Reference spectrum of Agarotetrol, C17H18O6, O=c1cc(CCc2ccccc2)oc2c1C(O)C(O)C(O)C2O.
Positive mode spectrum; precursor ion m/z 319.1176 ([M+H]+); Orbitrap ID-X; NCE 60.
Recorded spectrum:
large (above 30% of base peak): m/z 91.0539 [C7H7+] / 164.0469 [C9H8O3+]
medium (5-30%): m/z 105.0696 [C8H9+] / 129.0697 / 136.0518 [C8H8O2+] / 227.1074 [C15H15O2+]
small (below 5%): m/z 94.0411 [C6H6O+] / 95.0489 [C6H7O+] / 96.0566 [C6H8O+] / 97.0282 [C5H5O2+] / 107.0126 [C6H3O2+] / 108.0567 [C7H8O+] / 123.0438 [C7H7O2+] / 125.0232 [C6H5O3+] / 153.0183 [C7H5O4+] / 163.0391 [C9H7O3+] / 192.0420 [C10H8O4+] / 255.1023 [C16H15O3+]
